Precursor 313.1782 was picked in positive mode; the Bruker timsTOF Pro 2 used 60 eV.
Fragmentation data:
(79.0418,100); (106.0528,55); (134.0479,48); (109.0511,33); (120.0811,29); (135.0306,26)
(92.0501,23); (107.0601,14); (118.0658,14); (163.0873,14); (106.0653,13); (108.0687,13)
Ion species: [M+H]+. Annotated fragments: 134.0479 C5H4N5+; 106.0528 C6H6N2+; 79.0418 C5H5N+. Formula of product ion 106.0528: C6H6N2+. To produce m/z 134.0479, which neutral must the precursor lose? C11H17NO. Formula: C16H20N6O. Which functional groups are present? nitrile; urea; pyridine; pyrazole. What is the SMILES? CCC(NC(=O)Nc1nn(C(C)C)cc1C#N)c1ccncc1.
